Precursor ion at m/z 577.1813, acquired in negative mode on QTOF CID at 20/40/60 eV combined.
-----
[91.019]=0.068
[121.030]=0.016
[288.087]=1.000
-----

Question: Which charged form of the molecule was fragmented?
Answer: [2M-H]-
Question: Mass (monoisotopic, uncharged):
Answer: 289.0950
Question: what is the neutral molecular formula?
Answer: C15H15NO5
Question: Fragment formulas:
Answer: 288.087 C15H14NO5-; 91.019 C6H3O-
Question: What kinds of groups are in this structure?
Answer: carboxylic acid; amide; benzene ring; pyrrolidine
Question: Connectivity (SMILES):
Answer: O=C(O)C1CC2CCC1N2C(=O)c1cccc2c1OCO2
Question: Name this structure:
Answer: 7-(1,3-dioxaindane-4-carbonyl)-7-azabicyclo[2.2.1]heptane-2-carboxylic acid
